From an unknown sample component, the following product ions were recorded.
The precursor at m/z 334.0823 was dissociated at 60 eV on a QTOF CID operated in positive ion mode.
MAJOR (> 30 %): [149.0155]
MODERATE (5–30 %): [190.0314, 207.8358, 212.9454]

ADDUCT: [M+H]+
NEUTRAL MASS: 333.0759
PRECURSOR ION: C13H15F3N3O2S+
FORMULA: C13H14F3N3O2S
RDBE: 7
GROUPS: sulfone, benzene ring, trifluoromethyl
SMILES: CCn1c(C)nnc1CS(=O)(=O)c1cccc(C(F)(F)F)c1
